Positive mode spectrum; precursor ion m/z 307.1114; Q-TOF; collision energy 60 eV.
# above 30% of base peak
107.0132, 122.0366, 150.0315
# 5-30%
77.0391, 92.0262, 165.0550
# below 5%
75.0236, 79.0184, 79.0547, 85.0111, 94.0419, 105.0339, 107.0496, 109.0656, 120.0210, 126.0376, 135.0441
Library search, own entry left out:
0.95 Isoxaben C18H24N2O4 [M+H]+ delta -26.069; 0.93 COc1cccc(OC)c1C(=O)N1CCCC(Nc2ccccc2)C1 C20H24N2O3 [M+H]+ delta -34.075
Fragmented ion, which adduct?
[M+H]+
Mass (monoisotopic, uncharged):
306.1038
Q: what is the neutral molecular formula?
C15H18N2O3S
Annotate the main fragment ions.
165.0550 C9H9O3+; 150.0315 C8H6O3+; 122.0366 C7H6O2+
Structure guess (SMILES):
COc1cccc(OC)c1C(=O)NC(C)c1csc(C)n1
State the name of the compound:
2,6-dimethoxy-N-[1-(2-methyl-1,3-thiazol-4-yl)ethyl]benzamide
